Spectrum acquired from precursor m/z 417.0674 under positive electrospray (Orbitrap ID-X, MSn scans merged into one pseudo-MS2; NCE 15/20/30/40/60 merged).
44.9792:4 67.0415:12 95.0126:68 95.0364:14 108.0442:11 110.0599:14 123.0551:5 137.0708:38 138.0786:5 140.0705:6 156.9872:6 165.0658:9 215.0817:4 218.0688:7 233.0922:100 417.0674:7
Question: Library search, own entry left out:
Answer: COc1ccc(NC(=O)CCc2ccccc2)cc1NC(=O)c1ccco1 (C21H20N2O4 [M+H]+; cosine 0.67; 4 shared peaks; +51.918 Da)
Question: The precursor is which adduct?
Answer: [M+H]+
Question: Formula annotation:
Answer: C20H17ClN2O4S
Question: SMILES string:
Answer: COc1ccc(NC(=O)c2ccco2)cc1NC(=O)CSc1ccc(Cl)cc1
